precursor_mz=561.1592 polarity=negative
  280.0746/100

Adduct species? [2M-H]-. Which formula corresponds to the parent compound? C14H16ClNO3. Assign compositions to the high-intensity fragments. 280.0746 C14H15ClNO3-. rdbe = 7. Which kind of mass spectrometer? Bruker timsTOF Pro 2. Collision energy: 20 eV. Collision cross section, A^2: 215.3.
